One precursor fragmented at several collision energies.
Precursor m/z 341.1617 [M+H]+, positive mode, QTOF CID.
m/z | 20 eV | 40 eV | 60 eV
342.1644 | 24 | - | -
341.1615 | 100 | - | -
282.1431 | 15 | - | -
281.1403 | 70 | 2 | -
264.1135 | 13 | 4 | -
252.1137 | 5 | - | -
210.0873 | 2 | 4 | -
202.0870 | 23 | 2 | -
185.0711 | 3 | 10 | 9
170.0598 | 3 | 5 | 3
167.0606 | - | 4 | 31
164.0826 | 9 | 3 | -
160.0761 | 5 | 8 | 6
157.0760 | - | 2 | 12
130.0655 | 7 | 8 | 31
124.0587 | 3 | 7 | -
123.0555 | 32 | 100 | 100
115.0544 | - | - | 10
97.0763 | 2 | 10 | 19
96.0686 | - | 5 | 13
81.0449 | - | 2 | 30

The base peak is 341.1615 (C18H21N4O3+) when the collision energy is low and 123.0555 (C6H7N2O+) when it is high.
1. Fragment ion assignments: 281.1403 C16H17N4O+; 264.1135 C16H14N3O+; 202.0870 C12H12NO2+; 167.0606 C11H7N2+; 157.0760 C10H9N2+; 130.0655 C9H8N+; 123.0555 C6H7N2O+; 115.0544 C9H7+
2. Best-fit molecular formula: C18H20N4O3
3. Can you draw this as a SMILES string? c1c(C)nn(C)c1C(=O)NC(Cc1c[nH]c2ccccc12)C(=O)OC
